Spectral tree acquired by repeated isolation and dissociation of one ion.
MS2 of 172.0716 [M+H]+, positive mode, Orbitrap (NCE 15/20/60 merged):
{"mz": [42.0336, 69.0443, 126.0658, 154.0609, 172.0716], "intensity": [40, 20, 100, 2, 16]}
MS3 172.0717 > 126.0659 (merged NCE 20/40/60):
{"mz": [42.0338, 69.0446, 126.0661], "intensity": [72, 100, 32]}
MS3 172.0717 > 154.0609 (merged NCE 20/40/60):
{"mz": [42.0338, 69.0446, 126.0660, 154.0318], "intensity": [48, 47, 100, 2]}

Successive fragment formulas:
C6H10N3O3+ -(CH2O2)-> C5H8N3O+
C6H10N3O3+ -(H2O)-> C6H8N3O2+
{"formula": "C6H9N3O3", "smiles": "Cc1nn(CC(=O)O)c(=O)n1C"}
